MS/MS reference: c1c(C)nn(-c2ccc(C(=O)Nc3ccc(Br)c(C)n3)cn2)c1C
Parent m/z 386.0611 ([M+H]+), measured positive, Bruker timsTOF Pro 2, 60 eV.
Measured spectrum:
strong (>30%): 95.061 200.083
medium (5-30%): 130.066 142.950 169.961
weak (<5%): 157.064 212.966
Collision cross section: 190.0
